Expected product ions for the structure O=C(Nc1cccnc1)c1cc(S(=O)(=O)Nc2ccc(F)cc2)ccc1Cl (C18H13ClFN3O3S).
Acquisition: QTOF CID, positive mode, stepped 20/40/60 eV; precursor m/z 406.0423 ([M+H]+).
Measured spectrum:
# Intense, over 30%
406.0428 232.0405 111.0482
# Moderate, 5 to 30%
169.0767 137.9873 96.0446 95.0605
Collision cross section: 194.6
